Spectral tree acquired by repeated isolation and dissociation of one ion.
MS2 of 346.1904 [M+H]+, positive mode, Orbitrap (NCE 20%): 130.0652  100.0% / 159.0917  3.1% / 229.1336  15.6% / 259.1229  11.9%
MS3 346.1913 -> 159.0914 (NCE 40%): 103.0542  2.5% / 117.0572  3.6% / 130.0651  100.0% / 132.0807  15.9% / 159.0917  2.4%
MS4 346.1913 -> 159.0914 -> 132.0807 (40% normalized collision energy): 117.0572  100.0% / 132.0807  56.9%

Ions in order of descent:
C22H24N3O+ -(C12H13NO)-> C10H11N2+ -(CHN)-> C9H10N+
- Identify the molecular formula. C22H23N3O
- Proposed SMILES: CCCC(=O)N(Cc1cccc2[nH]ccc12)Cc1cccc2[nH]ccc12
